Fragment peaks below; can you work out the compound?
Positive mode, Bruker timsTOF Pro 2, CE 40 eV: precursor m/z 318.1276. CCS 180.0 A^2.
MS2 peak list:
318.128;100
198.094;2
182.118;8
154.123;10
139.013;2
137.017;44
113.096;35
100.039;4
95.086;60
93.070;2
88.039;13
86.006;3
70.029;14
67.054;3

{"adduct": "[M+H]+", "precursor_ion": "C16H20N3O2S+", "fragments": "137.017 C6H5N2S+, 113.096 C7H13O+, 95.086 C7H11+, 88.039 C3H6NO2+, 70.029 C3H4NO+", "formula": "C16H19N3O2S", "name": "4-{[1,3]thiazolo[4,5-c]pyridine-2-carbonyl}-1-oxa-4-azaspiro[5.5]undecane", "smiles": "O=C(c1nc2cnccc2s1)N1CCOC2(CCCCC2)C1"}
